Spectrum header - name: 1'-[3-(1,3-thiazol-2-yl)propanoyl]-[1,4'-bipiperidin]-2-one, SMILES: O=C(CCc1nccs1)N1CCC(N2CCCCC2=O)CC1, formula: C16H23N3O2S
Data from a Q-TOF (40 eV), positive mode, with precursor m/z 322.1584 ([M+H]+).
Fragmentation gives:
98.0062,9 C4H4NS+; 112.0219,27 C5H6NS+; 140.0171,100 C6H6NOS+
